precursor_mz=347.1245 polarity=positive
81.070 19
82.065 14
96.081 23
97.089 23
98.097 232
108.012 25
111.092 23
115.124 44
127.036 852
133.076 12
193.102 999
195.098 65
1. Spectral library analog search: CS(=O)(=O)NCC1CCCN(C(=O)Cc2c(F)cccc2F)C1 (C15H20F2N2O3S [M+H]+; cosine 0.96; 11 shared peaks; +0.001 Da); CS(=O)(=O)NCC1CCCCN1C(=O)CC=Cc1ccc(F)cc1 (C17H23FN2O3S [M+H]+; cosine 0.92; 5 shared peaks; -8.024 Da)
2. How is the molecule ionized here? [M+H]+
3. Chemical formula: C15H20F2N2O3S
4. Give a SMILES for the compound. CS(=O)(=O)NCC1CCCN(C(=O)Cc2cc(F)ccc2F)C1
5. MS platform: Bruker timsTOF Pro 2
6. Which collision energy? 40 eV
7. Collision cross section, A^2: 172.4
